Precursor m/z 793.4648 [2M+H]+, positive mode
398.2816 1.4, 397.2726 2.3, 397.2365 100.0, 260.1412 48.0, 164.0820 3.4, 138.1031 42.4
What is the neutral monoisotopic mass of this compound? 396.2274. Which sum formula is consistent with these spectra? C21H28N6O2. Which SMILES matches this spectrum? O=C(CN1CCC(NC(=O)NC2CCc3[nH]cnc3C2)CC1)Nc1ccccc1. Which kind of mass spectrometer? Bruker timsTOF Pro 2. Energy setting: 40 eV. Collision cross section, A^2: 279.3.
